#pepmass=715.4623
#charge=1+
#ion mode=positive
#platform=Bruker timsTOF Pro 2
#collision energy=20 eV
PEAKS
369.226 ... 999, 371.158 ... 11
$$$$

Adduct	[2M+Na]+
Formula	C19H30N4O2
